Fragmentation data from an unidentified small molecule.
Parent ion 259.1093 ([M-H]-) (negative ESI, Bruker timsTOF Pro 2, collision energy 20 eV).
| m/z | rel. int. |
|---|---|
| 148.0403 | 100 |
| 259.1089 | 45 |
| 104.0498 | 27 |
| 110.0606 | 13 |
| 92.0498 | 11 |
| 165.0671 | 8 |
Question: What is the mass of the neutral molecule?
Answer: 260.1161
Question: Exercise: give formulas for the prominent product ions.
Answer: 165.0671 C8H9N2O2-; 148.0403 C8H6NO2-; 110.0606 C6H8NO-; 104.0498 C7H6N-; 92.0498 C6H6N-
Question: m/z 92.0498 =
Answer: C6H6N-
Question: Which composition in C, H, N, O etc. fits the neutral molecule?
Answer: C14H16N2O3
Question: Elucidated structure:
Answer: O=C(NC(Cc1ccncc1)C(=O)O)C1CC=CC1
